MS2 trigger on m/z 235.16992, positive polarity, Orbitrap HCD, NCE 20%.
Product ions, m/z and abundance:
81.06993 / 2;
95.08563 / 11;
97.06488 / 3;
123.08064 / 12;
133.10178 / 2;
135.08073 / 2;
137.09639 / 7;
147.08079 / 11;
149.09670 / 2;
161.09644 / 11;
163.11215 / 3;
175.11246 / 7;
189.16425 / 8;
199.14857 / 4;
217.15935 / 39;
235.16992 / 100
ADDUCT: [M+H]+
PRECURSOR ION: C15H23O2+
FRAGMENTS: 217.15935 C15H21O+, 161.09644 C11H13O+, 123.08064 C8H11O+
NEUTRAL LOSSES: H2O (water) to 217.15935
FORMULA: C15H22O2
SMILES: C1(C)(C)CC2C=C(C(=O)O)C3CCC(C)C23C1
